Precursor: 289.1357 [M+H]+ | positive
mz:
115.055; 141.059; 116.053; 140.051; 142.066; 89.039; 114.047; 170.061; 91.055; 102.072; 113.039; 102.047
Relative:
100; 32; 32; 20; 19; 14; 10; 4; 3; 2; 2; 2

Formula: C16H17FN2O2
Fragments: 115.055 C9H7+, 114.047 C9H6+, 89.039 C7H5+
Smiles: c1(C(=O)N2CC(F)CC2CO)ccc(C2(C#N)CC2)cc1
Instrument: Bruker timsTOF Pro 2
Collision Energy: 60 eV
Ccs: 173.8
